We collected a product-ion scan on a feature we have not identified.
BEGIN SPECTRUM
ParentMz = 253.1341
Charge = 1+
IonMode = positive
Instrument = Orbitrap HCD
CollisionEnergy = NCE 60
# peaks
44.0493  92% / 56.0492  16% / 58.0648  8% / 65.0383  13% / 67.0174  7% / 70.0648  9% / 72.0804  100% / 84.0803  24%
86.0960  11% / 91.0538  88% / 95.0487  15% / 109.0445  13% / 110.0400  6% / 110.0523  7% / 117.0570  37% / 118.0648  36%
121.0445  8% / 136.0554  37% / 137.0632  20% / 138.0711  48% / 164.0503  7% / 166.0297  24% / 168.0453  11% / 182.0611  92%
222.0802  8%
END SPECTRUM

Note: [M+H]+ assumed; M = 253.1341 - 1.0073 = 252.1268 Da.
Searched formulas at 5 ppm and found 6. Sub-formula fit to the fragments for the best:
C16H16N2O +2.2 ppm, 62%
C13H17FN2O2 -2.3 ppm, 100%
C6H14F2N8O +3.8 ppm, 81%
C8H20N4O3S +4.8 ppm, 50%
C13H17FN2O2 explains m/z 182.0611 as C9H9FNO2+, a fragment for which C6H14F2N8O has no subformula.
Since C13H17FN2O2 explains more fragment intensity than any rival, it was chosen (-2.3 ppm, RDBE 6).
Annotated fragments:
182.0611 C9H9FNO2+, loss of C4H9N
138.0711 C8H9FN+, loss of C5H9NO2
136.0554 C8H7FN+, loss of C5H11NO2
118.0648 C8H8N+, loss of C5H10FNO2
117.0570 C8H7N+, loss of C5H11FNO2
72.0804 C4H10N+, loss of C9H8FNO2
44.0493 C2H6N+, loss of C11H12FNO2
The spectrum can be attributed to 4-(4-ethylpiperazin-1-yl)-3-fluorobenzoic acid, C13H17FN2O2, CCN1CCN(c2ccc(C(=O)O)cc2F)CC1.
